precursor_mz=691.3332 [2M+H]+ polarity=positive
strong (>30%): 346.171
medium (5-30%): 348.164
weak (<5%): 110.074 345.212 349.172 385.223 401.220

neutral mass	345.1623
formula	C17H23N5OS
fragments	346.171 C17H24N5OS+
smiles	C1(c2cccs2)CCCN1C(=O)CN1CCn2c(CC)nnc2C1
instrument	Bruker timsTOF Pro 2
collision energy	40 eV
ccs	263.7
